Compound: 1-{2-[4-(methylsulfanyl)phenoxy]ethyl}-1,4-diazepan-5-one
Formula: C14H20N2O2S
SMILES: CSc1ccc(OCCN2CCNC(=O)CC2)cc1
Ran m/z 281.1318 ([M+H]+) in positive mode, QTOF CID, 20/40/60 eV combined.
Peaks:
major (over 30%): 239.122 [C12H19N2OS+] 281.132 [C14H21N2O2S+]
moderate (5 to 30%): 98.060 [C5H8NO+] 99.092 [C5H11N2+] 139.022 [C7H7OS+] 140.029 [C7H8OS+] 141.103 [C7H13N2O+] 152.029 [C8H8OS+] 153.037 [C8H9OS+] 167.053 [C9H11OS+] 196.080 [C10H14NOS+] 210.095 [C11H16NOS+] 222.095 [C12H16NOS+]
minor (up to 5%): 70.065 [C4H8N+] 91.054 [C7H7+] 120.057 [C8H8O+]
CCS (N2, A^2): 170.3
